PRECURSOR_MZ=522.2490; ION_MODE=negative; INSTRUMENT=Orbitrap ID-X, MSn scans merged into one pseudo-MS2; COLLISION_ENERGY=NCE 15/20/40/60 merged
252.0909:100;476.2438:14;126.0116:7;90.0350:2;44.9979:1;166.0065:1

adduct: [M+HCOO]-
formula: C24H36ClN5O3
neutral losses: CH2O2 (formic acid from the adduct) to 476.2438
smiles: CCC(CC)C(=O)N1CCC(NC(=O)N2CCN(CC(=O)Nc3ccccc3Cl)CC2)CC1
